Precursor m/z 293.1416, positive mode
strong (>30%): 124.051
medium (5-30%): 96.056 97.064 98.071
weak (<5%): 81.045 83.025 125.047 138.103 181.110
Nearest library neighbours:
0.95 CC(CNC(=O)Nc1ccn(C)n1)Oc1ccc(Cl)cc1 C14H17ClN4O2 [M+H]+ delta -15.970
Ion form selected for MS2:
[M+H]+
Which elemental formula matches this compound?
C14H17FN4O2
Which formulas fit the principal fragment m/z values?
124.051 C5H6N3O+; 98.071 C4H8N3+; 96.056 C4H6N3+
Compound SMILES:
C(C)(CNC(=O)Nc1ccn(C)n1)Oc1ccccc1F
MS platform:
Bruker timsTOF Pro 2
Collision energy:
40 eV
Collision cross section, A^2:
164.7
